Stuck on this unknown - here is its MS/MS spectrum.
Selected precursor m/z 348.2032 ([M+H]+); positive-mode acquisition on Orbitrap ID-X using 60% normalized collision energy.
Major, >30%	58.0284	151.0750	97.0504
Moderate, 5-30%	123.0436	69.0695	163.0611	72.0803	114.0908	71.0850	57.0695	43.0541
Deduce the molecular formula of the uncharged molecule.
C17H25N5O3
Proposed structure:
CCOc1cc(CNc2ncn[nH]2)ccc1OCC(=O)NC(C)(C)C
